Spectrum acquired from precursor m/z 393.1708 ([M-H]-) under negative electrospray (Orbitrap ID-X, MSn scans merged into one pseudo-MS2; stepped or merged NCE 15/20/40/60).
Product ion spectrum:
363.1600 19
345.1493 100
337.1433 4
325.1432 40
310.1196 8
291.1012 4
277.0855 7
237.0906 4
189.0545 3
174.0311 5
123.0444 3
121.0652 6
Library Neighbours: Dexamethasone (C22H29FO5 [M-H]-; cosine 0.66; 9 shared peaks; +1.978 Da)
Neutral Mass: 394.1792
Formula: C21H27FO6
Smiles: CC12C=CC(=O)C=C1CCC1C3CC(O)C(O)(C(=O)CO)C3(C)CC(O)C12F
Name: triamcinolone
